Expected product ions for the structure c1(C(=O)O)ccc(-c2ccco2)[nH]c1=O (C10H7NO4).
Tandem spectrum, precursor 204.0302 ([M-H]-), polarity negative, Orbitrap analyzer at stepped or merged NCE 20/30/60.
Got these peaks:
41.003 4
64.019 4
67.018 7
104.050 6
131.037 35
132.045 83
160.040 100
204.029 47
